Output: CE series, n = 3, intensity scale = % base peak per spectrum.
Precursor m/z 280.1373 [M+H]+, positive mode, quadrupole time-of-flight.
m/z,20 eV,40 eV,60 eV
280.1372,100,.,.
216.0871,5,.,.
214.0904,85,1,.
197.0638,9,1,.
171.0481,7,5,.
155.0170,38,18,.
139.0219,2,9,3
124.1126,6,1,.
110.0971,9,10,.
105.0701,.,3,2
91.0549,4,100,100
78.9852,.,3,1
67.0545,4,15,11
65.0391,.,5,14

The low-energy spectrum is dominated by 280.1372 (C15H22NO2S+), the high-energy spectrum by 91.0549 (C7H7+).
{"fragments": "214.0904 C10H16NO2S+, 155.0170 C7H7O2S+, 91.0549 C7H7+, 67.0545 C5H7+, 65.0391 C5H5+", "formula": "C15H21NO2S", "smiles": "c1(C)ccc(S(=O)(=O)CC(C)NC2CC=CC2)cc1", "name": "N-[1-(4-methylbenzenesulfonyl)propan-2-yl]cyclopent-3-en-1-amine"}
